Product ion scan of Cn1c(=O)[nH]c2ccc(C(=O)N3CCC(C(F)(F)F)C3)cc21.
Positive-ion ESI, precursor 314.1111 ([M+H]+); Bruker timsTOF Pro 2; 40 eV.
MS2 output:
High: 103.0357 123.0418 147.0556 166.0479 175.0505 | Mid: 77.0197 83.0292 119.0606 | Low: 92.0494
